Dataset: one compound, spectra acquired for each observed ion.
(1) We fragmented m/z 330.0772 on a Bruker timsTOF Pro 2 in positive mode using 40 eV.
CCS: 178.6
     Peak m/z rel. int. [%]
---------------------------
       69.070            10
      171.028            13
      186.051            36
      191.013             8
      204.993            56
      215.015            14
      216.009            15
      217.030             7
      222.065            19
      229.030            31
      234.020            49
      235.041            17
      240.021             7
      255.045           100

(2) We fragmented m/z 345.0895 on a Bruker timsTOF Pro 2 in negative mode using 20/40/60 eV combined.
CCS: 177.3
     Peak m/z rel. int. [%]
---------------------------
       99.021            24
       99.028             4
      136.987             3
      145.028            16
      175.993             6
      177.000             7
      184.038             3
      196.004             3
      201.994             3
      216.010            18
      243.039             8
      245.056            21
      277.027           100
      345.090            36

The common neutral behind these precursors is 346.0965 from 330.0772 as [M+H-NH3]+, 346.0968 from 345.0895 as [M-H]-.
1. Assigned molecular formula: C15H17F3N2O2S
2. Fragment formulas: from the [M+H-NH3]+ precursor, 255.045 C13H10F3S+; 234.020 C9H7F3NOS+; 229.030 C11H8F3S+; 204.993 C8H4F3OS+; 186.051 C9H7F3N+
3. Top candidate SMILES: NC(=O)CNC(=O)c1cc(C(F)(F)F)ccc1SC1CCCC1
